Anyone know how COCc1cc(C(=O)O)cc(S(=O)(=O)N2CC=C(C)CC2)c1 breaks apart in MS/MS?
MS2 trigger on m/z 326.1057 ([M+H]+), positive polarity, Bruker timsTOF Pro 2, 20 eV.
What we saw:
strong (>30%): 229.017 258.044
medium (5-30%): 165.055 193.061 226.017
weak (<5%): 135.044 133.029 183.066
CCS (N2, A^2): 246.4
